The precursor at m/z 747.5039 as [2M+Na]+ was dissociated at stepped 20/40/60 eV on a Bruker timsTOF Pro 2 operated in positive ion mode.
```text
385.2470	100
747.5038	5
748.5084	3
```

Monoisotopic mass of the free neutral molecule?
362.2569
Give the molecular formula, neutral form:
C21H34N2O3
Assign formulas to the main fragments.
385.2470 C21H34N2NaO3+
